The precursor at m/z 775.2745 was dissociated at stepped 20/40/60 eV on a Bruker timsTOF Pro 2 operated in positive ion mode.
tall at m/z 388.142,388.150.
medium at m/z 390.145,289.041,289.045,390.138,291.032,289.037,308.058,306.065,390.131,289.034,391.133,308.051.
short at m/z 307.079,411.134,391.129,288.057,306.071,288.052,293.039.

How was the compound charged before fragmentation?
[2M+H]+
Molecular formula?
C20H22ClN3O3
Interpreted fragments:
388.142 C20H23ClN3O3+, 289.037 C14H10ClN2O3+
What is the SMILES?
Cn1ccc(C(=O)Nc2ccc(Cl)c(C(=O)NC3CCCCC3)c2)cc1=O
